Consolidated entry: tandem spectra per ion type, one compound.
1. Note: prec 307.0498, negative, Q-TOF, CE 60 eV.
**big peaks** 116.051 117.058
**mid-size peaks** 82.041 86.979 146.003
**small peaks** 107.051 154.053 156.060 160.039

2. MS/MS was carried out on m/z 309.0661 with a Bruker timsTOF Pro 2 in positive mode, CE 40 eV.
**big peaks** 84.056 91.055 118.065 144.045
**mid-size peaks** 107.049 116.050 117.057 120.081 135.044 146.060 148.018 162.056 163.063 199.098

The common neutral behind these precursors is 308.0571 from 307.0498 as [M-H]-; 308.0588 from 309.0661 as [M+H]+.
Chemical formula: C12H12N4O4S
Fragment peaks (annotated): from the [M-H]- precursor, 146.003 C3H4N3O2S-, 117.058 C8H7N-, 116.051 C8H6N-, 86.979 C2HNOS-, 82.041 C3H4N3-
Structure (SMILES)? Cn1nncc1S(=O)(=O)N1CCc2cc(C(=O)O)ccc21
